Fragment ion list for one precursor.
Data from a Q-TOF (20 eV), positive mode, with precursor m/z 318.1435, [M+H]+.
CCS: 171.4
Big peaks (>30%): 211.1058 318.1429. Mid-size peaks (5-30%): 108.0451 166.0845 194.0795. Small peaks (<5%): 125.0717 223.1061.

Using [M+H]+, the arithmetic 318.1435 - 1.0073 gives 317.1362 Da for M.
Accurate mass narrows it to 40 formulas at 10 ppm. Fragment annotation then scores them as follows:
C14H18F3N3O2 +3.5 ppm, 100%
C16H19N3O4 -4.2 ppm, 100%
C12H15N9O2 +4.3 ppm, 100%
C11H19N5O6 +8.5 ppm, 100%
Coverage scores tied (C14H18F3N3O2, C16H19N3O4); formula set to C14H18F3N3O2 (+3.5 ppm, RDBE 6).
Fragment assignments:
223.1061 C9H14F3N2O+, loss of C5H5NO
211.1058 C8H14F3N2O+, loss of C6H5NO
194.0795 C8H11F3NO+, loss of C6H8N2O
166.0845 C7H11F3N+, loss of C7H8N2O2
Pretty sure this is O=C(NCc1ccc(O)nc1)C1CCCN(CC(F)(F)F)C1 - formula checks out as C14H18F3N3O2.
